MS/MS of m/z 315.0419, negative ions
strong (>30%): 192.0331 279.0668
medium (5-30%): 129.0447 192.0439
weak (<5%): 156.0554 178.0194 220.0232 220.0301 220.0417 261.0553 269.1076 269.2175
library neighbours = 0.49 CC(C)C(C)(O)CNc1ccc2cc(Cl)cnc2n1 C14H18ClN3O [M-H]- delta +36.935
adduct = [M+Cl]-
candidate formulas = C12H13ClN4O2 (-0.7 ppm), C10H9FN6O3 (+1.7 ppm), C9H13FN2O7 (+6.5 ppm), C18H8N4 (-8.6 ppm), C11H18FO3PS (+9.5 ppm); 45 CHNOPSFCl formulas within 10 ppm
formula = C12H13ClN4O2
fragments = 279.0668 C12H12ClN4O2-, 261.0553 C12H10ClN4O-, 192.0331 C9H7ClN3-, 129.0447 C8H5N2-
neutral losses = ClH (hydrogen chloride) to 279.0668
groups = amide; alcohol; pyridine; aryl chloride
smiles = CNC(=O)C(O)CNc1ccc2cc(Cl)cnc2n1
instrument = Bruker timsTOF Pro 2
collision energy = stepped 20/40/60 eV
ccs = 170.9
